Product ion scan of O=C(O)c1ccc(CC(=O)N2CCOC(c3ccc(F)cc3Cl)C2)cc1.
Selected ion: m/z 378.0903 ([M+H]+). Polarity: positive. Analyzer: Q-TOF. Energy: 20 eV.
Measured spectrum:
	135.045 14
	198.049 7
	207.066 19
	216.059 100
	378.091 88
